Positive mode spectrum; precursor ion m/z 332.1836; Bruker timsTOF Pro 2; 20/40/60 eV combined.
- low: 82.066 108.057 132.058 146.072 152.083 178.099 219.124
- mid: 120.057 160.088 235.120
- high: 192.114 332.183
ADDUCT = [M+H]+
CANDIDATE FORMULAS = C15H21N7O2 (+2.0 ppm), C20H23F2NO (+4.7 ppm), C8H26FN9S2 (+8.0 ppm), C12H25N7O2S (-8.2 ppm), C16H26FNO5 (-9.6 ppm); 32 CHNOPSFCl formulas within 10 ppm
FORMULA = C15H21N7O2
SMILES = CCn1cc(C(=O)NCC2CC(OC)CN2c2ccncn2)nn1
NAME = 1-ethyl-N-{[(2S,4S)-4-methoxy-1-(pyrimidin-4-yl)pyrrolidin-2-yl]methyl}-1H-1,2,3-triazole-4-carboxamide
